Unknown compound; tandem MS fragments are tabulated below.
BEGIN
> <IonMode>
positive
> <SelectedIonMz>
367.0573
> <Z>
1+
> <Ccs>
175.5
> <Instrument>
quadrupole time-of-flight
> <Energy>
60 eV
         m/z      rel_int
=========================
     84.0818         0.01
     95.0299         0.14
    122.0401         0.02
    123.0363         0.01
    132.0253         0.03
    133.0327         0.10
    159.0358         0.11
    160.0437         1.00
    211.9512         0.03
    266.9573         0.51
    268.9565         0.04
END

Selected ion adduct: [M+H]+. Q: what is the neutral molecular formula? C15H16BrFN4O. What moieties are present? amide, primary amine, benzene ring, piperidine, pyrazole, aryl fluoride, aryl bromide. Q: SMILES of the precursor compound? NC1CCN(C(=O)c2nn(-c3ccc(F)cc3)cc2Br)CC1.
